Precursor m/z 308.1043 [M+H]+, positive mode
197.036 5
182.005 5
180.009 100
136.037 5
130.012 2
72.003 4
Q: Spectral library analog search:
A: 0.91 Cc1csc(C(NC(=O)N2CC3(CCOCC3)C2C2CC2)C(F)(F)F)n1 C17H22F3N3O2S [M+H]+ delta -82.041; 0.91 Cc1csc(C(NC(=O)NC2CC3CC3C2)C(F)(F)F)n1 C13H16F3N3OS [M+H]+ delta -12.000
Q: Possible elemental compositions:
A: C14H14FN3O4 (+0.6 ppm), C12H16F3N3OS (+1.3 ppm), C9H15ClFN7O2 (+3.4 ppm), C9H17N5O5S (+6.5 ppm); 47 CHNOPSFCl formulas within 10 ppm
Q: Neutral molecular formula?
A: C12H16F3N3OS
Q: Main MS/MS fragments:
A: 197.036 C6H8F3N2S+, 180.009 C6H5F3NS+
Q: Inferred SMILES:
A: CCC1(NC(=O)NC(c2nc(C)cs2)C(F)(F)F)CC1
Q: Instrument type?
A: Bruker timsTOF Pro 2
Q: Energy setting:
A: 40 eV
Q: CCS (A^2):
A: 161.5
